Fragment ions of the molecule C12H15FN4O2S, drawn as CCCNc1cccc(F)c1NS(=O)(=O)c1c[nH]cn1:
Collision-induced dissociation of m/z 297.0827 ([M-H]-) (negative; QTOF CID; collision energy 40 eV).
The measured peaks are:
[
65.015,6% "C3HN2-"
66.023,39%
67.031,3%
82.018,100%
129.984,42% "C3H2N2O2S-"
]
Ion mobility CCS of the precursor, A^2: 161.4
